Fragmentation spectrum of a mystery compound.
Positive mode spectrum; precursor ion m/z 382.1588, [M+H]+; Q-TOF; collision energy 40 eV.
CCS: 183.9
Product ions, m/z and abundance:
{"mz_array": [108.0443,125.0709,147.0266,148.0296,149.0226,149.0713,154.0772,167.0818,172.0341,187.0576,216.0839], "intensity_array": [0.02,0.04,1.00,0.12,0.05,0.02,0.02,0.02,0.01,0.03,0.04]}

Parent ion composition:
C21H24N3O2S+
m/z 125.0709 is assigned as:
C6H9N2O+
Which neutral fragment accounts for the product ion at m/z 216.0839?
C8H10N2O2
Deduce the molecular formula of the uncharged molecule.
C21H23N3O2S
Which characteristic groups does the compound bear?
amide; tertiary amine; benzene ring; pyridine; pyrrolidine; thiophene
SMILES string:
CC(=O)NCc1cc(OC2CCN(Cc3cc4ccccc4s3)C2)ccn1
